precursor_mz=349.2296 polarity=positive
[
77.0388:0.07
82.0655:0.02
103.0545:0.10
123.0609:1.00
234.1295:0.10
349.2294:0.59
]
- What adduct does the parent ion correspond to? [M+H]+
- Formula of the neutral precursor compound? C20H29FN2O2
- Identify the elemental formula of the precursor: C20H30FN2O2+
- Label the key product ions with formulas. 234.1295 C14H17FNO+; 123.0609 C8H8F+; 103.0545 C8H7+
- What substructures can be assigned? amide; tertiary amine; benzene ring; piperidine; morpholine; aryl fluoride
- Best-matching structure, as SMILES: Cc1cc(F)ccc1CN1CCC(C(=O)N2CC(C)OC(C)C2)CC1
- Instrument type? Bruker timsTOF Pro 2
- CE: 20/40/60 eV combined
- Collision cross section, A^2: 188.1
